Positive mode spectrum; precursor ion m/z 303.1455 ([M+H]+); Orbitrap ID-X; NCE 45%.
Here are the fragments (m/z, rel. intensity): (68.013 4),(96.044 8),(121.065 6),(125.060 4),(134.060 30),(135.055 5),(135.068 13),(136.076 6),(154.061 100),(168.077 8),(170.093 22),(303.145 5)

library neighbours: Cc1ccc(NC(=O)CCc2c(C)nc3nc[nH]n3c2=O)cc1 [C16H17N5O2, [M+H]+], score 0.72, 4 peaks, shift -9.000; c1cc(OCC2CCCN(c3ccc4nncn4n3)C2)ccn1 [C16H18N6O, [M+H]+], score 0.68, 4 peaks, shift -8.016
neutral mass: 302.1379
candidate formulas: C15H18N4O3 (+1.1 ppm), C13H20F2N4S (+1.8 ppm), C12H19FN4O4 (-2.7 ppm), C13H23N2O4P (-4.4 ppm), C14H23ClN2O3 (-5.0 ppm); 17 CHNOPSFCl formulas within 5 ppm
formula: C15H18N4O3
smiles: CCN(N=Cc1ccc(OC)cc1)c1cc(=O)n(C)c(=O)[nH]1
